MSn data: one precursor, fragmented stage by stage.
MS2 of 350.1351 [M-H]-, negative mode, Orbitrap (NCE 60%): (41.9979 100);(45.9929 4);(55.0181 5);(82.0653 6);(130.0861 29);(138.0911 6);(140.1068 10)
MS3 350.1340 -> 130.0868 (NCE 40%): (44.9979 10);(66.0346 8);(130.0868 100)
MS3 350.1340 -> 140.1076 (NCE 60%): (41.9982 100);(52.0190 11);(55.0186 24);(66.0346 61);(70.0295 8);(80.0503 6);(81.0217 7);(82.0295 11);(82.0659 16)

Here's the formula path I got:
C16H20N3O6- -(C10H8N2O4)-> C6H12NO2-
C16H20N3O6- -(C8H6N2O5)-> C8H14NO-
formula: C16H21N3O6
smiles: O=C(O)C(CC(C)C)NC(=O)CCNC(=O)c1ccc([N+](=O)[O-])cc1
name: N-((4-nitrophenyl)carbonyl)-beta-alanylleucine
